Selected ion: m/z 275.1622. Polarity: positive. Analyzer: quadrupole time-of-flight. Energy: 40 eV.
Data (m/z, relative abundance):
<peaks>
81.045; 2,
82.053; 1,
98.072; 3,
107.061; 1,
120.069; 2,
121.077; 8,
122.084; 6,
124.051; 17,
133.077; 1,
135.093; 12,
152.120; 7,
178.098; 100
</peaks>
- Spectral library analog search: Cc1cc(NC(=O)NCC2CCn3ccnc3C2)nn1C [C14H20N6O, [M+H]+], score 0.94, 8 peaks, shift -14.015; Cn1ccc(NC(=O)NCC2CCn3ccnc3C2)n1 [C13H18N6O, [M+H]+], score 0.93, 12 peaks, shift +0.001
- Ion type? [M+H]+
- Neutral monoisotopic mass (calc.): 274.1542
- Possible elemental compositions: C13H18N6O (+2.6 ppm), C13H26N2S2 (+4.3 ppm), C17H22O3 (-7.2 ppm); 15 CHNOPSFCl formulas within 10 ppm
- What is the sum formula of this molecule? C13H18N6O
- Write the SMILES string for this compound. Cn1nccc1NC(=O)NCC1CCn2ccnc2C1
